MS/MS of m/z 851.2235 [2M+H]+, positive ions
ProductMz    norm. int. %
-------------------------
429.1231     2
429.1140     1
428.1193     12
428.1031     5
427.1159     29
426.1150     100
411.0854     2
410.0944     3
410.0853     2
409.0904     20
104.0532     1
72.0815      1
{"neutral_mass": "425.1079", "formula": "C18H23N3O5S2", "fragments": "426.1150 C18H24N3O5S2+", "groups": "amide; sulfonamide; benzene ring", "smiles": "CCN(CC)S(=O)(=O)c1cc(C(=O)Nc2cccc(S(N)(=O)=O)c2)ccc1C", "instrument": "Bruker timsTOF Pro 2", "collision_energy": "40 eV", "ccs": "268.0"}
